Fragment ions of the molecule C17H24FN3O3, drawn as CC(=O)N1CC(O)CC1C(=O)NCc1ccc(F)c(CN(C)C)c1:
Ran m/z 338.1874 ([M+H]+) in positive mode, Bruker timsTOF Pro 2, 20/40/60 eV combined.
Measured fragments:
strong (>30%): 86.0605 [C4H8NO+] 123.0609 [C8H8F+] 338.1878 [C17H25FN3O3+]
medium (5-30%): 68.0499 [C4H6N+] 103.0546 [C8H7+] 128.0711 [C6H10NO2+] 138.0718 [C8H9FN+] 206.0980 [C12H13FNO+] 223.1247 [C12H16FN2O+]
weak (<5%): 105.0703 [C8H9+]
